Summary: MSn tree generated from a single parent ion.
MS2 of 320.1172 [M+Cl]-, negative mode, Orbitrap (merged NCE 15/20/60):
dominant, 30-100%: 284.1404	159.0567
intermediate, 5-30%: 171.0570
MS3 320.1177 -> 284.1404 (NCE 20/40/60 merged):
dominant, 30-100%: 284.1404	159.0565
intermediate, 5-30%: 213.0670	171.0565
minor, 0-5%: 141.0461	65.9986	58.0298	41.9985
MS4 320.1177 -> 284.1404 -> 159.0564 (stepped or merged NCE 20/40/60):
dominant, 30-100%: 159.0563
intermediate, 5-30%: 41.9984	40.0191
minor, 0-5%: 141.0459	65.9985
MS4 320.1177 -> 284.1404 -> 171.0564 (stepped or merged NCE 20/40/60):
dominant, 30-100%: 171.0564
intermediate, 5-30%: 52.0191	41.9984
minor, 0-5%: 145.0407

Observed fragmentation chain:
C16H19ClN3O2- -(ClH)-> C16H18N3O2- -(C7H11NO)-> C9H7N2O-
C16H19ClN3O2- -(ClH)-> C16H18N3O2- -(C6H11NO)-> C10H7N2O-
formula	C16H19N3O2
smiles	CC1CC1NC(=O)CCCc1nc2ccccc2c(=O)[nH]1
